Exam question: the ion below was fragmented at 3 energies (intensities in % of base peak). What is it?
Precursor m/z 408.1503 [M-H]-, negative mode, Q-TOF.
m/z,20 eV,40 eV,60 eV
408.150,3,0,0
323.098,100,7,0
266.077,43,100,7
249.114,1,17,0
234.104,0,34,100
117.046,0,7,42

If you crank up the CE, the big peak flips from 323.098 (C17H15N4OS-) to 234.104 (C15H12N3-).
- What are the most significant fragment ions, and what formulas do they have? 323.098 C17H15N4OS-, 266.077 C15H12N3S-, 234.104 C15H12N3-
- Proposed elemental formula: C21H23N5O2S
- Best-matching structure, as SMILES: c1c(C)cccc1-c1nnc(SCC(=O)NC(=O)NC(C)C)n1-c1ccccc1
